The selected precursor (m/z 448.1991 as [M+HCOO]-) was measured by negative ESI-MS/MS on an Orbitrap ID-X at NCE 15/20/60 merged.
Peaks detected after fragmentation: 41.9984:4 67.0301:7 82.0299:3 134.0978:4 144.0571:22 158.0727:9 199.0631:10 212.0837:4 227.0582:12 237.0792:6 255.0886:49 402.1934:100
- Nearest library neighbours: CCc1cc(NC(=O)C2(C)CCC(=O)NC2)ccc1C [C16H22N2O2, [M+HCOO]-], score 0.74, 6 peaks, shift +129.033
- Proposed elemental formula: C23H25N5O2
- Name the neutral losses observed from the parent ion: CH2O2 (formic acid from the adduct) to 402.1934
- Annotation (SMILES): Cc1cc(C)c(N2CC(C(=O)NCc3ccnc(-n4ccnc4)c3)CC2=O)c(C)c1
